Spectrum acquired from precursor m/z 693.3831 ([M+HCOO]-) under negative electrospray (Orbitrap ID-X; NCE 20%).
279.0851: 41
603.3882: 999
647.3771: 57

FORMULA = C36H56O10
FRAGMENTS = 647.3771 C36H55O10-; 603.3882 C35H55O8-
NEUTRAL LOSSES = CH2O2 (formic acid from the adduct) to 647.3771
CLASS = Terpene glycosides
NP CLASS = Terpenoids > Triterpenoids > Ursane and Taraxastane triterpenoids
SMILES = CC1CCC2(C(=O)O)CCC3(C(=O)O)C(=CCC4C5(C)CCC(OC6OC(CO)C(O)C(O)C6O)C(C)(C)C5CCC43C)C2C1C
NAME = Quinovic acid 3-O-beta-D-glucoside
REPORTED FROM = Tetraena coccinea, Nauclea diderrichii, Guettarda platypoda and others
